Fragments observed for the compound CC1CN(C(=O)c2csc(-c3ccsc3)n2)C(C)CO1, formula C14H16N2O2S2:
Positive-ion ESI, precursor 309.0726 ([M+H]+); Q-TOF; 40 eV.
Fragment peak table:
| m/z | Abundance % | assignment |
| :-: | :-: | :-: |
| 122.0061 | 18 |  |
| 165.9785 | 26 | C7H4NS2+ |
| 192.9891 | 4 | C8H5N2S2+ |
| 193.9734 | 100 | C8H4NOS2+ |
